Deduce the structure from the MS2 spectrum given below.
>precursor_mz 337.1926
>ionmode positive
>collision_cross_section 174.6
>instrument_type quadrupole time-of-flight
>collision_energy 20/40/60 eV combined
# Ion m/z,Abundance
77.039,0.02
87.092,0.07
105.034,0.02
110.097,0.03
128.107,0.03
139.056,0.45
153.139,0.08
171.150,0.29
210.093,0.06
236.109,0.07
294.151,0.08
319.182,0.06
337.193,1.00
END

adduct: [M+H]+
neutral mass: 336.1849
precursor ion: C18H26FN2O3+
fragments: 171.150 C9H19N2O+, 153.139 C9H17N2+, 139.056 C8H8FO+
formula: C18H25FN2O3
rdbe: 7
groups: amide, alcohol, methoxy, tertiary amine, benzene ring, piperazine, aryl fluoride
smiles: COc1ccc(CC(=O)N2CCN(C3CCCC3O)CC2)cc1F
name: 2-(3-fluoro-4-methoxyphenyl)-1-[4-(2-hydroxycyclopentyl)piperazin-1-yl]ethan-1-one
